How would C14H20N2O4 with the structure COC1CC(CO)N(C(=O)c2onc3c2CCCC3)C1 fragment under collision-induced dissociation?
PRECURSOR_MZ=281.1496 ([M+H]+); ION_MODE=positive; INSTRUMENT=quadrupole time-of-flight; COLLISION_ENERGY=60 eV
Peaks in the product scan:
{pic 65.0399 / 3 <C5H5+>, pic 67.0422 / 5 <C4H5N+>, pic 67.0548 / 14 <C5H7+>, pic 77.0389 / 14 <C6H5+>, pic 79.0544 / 7 <C6H7+>, pic 80.0135 / 100 <C4H2NO+>, pic 80.0498 / 9 <C5H6N+>, pic 81.0336 / 4 <C5H5O+>, pic 82.0656 / 8 <C5H8N+>, pic 91.0553 / 4, pic 93.0584 / 3 <C6H7N+>, pic 94.0657 / 21 <C6H8N+>, pic 150.0559 / 24 <C8H8NO2+>}
